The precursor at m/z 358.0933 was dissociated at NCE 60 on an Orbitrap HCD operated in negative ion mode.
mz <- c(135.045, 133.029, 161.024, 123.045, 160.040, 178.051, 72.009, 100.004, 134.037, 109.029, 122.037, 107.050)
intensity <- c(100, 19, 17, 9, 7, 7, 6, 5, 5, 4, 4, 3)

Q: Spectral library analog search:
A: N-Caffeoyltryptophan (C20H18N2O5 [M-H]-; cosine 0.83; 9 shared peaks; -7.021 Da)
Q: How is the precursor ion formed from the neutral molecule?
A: [M-H]-
Q: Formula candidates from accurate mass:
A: C18H17NO7 (+0.2 ppm), C19H16ClF2N3 (+1.4 ppm), C11H23ClFN5OS2 (-3.0 ppm), C11H20ClF2N5O2S (+3.2 ppm); 48 CHNOPSFCl formulas within 5 ppm
Q: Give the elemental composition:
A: C18H17NO7
Q: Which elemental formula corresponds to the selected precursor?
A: C18H16NO7-
